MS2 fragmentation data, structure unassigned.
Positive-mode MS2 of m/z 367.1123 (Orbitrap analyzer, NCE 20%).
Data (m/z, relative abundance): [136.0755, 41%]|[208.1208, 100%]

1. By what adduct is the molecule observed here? [M+H]+
2. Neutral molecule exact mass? 366.1050
3. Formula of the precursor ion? C17H20FN2O4S+
4. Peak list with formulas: 208.1208 C11H16N2O2+, 136.0755 C8H10NO+
5. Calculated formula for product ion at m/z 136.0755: C8H10NO+
6. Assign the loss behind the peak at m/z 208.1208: C6H4FO2S
7. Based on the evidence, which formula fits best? C17H19FN2O4S
8. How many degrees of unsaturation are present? 9
9. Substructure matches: amide; methoxy; aniline nitrogen; sulfonamide; benzene ring; aryl fluoride
10. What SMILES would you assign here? CCNC(=O)CN(c1ccccc1OC)S(=O)(=O)c1ccc(F)cc1
